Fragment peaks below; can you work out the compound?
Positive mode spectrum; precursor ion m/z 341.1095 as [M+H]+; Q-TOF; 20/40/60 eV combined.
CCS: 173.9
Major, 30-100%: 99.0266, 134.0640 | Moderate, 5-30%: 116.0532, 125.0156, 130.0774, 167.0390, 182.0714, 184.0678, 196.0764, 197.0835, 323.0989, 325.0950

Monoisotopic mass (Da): 340.1012. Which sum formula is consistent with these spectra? C16H21ClN2O2S. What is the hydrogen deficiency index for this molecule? 7. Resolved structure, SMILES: O=C(NCC1(O)CCSC1)NCC1(c2ccc(Cl)cc2)CC1.
